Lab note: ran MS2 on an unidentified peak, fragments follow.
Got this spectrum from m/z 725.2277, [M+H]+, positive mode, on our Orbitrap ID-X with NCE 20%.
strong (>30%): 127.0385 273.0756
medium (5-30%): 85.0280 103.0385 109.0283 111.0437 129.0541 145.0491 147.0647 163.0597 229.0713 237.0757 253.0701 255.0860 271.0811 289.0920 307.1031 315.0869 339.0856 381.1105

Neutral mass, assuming [M+H]+: 725.2277 - 1.0073 = 724.2204 Da.
Mass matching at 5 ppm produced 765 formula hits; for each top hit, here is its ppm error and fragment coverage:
C38H42ClO10P 0.0 ppm, 100%
C32H35F3N4O12 +0.1 ppm, 100%
C39H42Cl2O9 -0.2 ppm, 100%
C33H40O18 -1.4 ppm, 98%
Result: C33H40O18 (-1.4 ppm, RDBE 14). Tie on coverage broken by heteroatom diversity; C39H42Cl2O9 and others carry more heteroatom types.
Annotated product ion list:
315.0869 C17H15O6+, loss of C16H26O12
273.0756 C15H13O5+, loss of C18H28O13
145.0491 C6H9O4+, loss of C27H32O14
127.0385 C6H7O3+, loss of C27H34O15
85.0280 C4H5O2+, loss of C29H36O16
Fragment-to-structure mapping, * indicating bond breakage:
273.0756 *Oc1cc(O)c2c(c1)OC(c1ccc(O)cc1)CC2=O
145.0491 *C(=O)CC(C)(O)CC(=O)O
Chemotaxonomic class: Flavonoids / Flavonoid glycosides
Which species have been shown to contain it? Citrus reticulata, Citrus deliciosa
The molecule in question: Melitidin (C33H40O18), SMILES CC1OC(OC2C(Oc3cc(O)c4c(c3)OC(c3ccc(O)cc3)CC4=O)OC(COC(=O)CC(C)(O)CC(=O)O)C(O)C2O)C(O)C(O)C1O.
